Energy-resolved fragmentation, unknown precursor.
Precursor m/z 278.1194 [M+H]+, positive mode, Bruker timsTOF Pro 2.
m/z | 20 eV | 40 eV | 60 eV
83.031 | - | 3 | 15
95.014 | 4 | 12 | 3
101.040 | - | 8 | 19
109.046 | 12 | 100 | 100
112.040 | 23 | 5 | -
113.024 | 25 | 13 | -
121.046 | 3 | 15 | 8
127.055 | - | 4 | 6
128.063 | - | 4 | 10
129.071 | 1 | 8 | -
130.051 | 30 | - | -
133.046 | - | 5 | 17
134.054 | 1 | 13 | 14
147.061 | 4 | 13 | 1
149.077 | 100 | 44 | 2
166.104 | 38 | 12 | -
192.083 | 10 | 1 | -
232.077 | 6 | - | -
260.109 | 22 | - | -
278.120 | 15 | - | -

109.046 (C7H6F+) becomes the base peak at high energy, while 149.077 (C10H10F+) holds that role at low energy.
1. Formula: C15H16FNO3
2. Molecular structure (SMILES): O=C(O)C1(C(=O)NCC2(c3ccccc3F)CC2)CC1
